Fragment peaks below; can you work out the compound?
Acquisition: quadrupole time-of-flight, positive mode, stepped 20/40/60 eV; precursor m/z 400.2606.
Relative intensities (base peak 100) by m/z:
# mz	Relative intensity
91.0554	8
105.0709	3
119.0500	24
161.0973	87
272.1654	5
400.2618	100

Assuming [M+H]+, what neutral mass results? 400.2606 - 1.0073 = 399.2533 Da.
Accurate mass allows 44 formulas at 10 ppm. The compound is C23H33N3O3 (+2.8 ppm, 9 rings plus double bonds).
Peak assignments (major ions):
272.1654 C17H22NO2+, loss of C6H12N2O
161.0973 C11H13O+, loss of C12H21N3O2
119.0500 C8H7O+, loss of C15H27N3O2
91.0554 C7H7+, loss of C16H27N3O3; benzyl/tropylium
Pretty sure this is CC1(C)Cc2cccc(CN3CCC(C(=O)N4CCC(C(N)=O)CC4)CC3)c2O1 - formula checks out as C23H33N3O3.
